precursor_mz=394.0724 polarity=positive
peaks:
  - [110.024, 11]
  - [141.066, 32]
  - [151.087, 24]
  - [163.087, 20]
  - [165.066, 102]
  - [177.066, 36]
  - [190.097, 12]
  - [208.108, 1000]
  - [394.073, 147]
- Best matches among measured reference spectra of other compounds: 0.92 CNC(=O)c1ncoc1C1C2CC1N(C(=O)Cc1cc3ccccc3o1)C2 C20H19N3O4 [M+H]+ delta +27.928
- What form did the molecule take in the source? [M+H]+
- What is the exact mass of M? 393.0647
- Determine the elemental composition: C18H17Cl2N3O3
- Peak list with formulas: 208.108 C10H14N3O2+, 177.066 C9H9N2O2+, 165.066 C8H9N2O2+, 141.066 C6H9N2O2+
- Annotated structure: CNC(=O)c1ncoc1C1C2CC1N(C(=O)Cc1ccc(Cl)cc1Cl)C2
- Instrument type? Bruker timsTOF Pro 2
- Collision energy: 20 eV
- Collision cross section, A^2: 178.9
